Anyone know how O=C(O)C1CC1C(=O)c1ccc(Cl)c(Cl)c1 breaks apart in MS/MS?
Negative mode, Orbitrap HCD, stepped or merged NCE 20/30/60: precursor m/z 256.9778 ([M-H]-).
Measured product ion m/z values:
tall, > 30 %: 197.964; 212.987; 256.977
medium, 5–30 %: 67.018; 141.034; 144.961; 177.011
short, ≤ 5 %: 194.977
